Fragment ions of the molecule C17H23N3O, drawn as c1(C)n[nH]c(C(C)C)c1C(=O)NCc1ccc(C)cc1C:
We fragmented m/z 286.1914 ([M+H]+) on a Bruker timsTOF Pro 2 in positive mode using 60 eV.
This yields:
+++ (>30%): [119.086 [C9H11+],104.062 [C8H8+],91.055 [C7H7+],77.039 [C6H5+]]
++ (5-30%): [135.055 [C7H7N2O+],117.070 [C9H9+],115.055 [C9H7+],109.040 [C5H5N2O+],103.055 [C8H7+],93.070 [C7H9+],83.061 [C4H7N2+],79.055]
CCS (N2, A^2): 176.3
